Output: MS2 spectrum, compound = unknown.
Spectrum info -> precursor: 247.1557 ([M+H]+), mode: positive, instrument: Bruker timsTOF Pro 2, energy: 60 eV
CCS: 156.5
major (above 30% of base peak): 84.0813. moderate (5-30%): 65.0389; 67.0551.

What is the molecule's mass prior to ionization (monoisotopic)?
246.1481
Identify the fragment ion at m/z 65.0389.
C5H5+
Molecular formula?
C13H18N4O
Candidate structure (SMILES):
O=C(C1CC=CC1)N1CCCC(n2cncn2)C1
